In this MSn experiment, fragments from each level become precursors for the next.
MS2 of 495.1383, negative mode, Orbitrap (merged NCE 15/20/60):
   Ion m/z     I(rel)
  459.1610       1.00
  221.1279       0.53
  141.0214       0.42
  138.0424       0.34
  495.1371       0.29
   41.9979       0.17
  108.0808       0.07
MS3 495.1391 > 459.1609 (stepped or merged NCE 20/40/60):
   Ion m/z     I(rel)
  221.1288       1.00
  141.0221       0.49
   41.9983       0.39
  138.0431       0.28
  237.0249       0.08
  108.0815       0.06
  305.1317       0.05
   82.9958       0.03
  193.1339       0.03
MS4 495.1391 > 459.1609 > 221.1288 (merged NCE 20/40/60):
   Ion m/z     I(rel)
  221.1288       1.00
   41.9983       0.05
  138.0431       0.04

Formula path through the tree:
C23H29Cl2N4O2S- -(ClH)-> C23H28ClN4O2S- -(C11H11ClN2S)-> C12H17N2O2-
adduct: [M+Cl]-
formula: C23H29ClN4O2S
smiles: Cc1ncc(Cl)cc1NCc1ccc(C(=O)NC(CC2CCCC2)C(=O)NC2CC2)s1
